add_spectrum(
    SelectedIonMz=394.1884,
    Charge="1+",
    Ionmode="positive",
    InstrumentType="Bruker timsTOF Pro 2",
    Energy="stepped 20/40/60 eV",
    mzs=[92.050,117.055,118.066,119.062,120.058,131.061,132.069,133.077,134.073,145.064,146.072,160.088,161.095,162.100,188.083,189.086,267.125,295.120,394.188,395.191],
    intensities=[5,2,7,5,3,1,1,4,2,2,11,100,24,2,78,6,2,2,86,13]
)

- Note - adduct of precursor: [M+H]+
- Which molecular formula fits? C21H23N5O3
- Identify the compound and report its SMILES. n1c(C)cc(C(=O)N2CC(C(=O)N(C)C)Oc3ccccc32)c2c(C)nn(C)c12
